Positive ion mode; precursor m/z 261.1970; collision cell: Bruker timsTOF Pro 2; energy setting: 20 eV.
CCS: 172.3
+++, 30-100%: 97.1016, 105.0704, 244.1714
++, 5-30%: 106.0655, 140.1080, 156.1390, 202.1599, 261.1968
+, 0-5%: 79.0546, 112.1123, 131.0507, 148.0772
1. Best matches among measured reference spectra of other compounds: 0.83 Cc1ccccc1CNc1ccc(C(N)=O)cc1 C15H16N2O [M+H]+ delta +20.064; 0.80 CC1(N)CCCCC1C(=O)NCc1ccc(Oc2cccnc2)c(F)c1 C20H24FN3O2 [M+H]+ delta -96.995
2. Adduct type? [M+H]+
3. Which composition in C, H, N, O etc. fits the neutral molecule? C16H24N2O
4. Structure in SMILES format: NC(CC(=O)NCC1CCCCC1)c1ccccc1
